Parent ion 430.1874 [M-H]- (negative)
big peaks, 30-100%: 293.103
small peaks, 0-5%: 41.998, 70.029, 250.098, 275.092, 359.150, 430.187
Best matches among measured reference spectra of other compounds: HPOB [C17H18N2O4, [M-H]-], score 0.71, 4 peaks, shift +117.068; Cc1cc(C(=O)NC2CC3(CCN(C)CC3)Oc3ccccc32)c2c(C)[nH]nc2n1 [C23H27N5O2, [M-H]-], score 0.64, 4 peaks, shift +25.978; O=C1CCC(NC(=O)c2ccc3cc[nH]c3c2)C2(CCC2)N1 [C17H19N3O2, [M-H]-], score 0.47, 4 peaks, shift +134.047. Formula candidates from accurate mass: C11H27ClF5N9O (-0.1 ppm), C21H29ClF3N3O (-1.0 ppm), C17H30FN7OS2 (+2.2 ppm), C24H25N5O3 (-2.5 ppm), C13H31Cl2N9O3 (+4.6 ppm); 62 CHNOPSFCl formulas within 5 ppm. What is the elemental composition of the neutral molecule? C24H25N5O3. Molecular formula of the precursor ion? C24H24N5O3-. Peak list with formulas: 293.103 C16H13N4O2-. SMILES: C=CC(=O)N1CCCC(n2nc(-c3ccc(Oc4ccccc4)cc3)c(C(N)=O)c2N)C1. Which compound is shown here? Btk inhibitor 2. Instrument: Orbitrap ID-X. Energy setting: NCE 30.
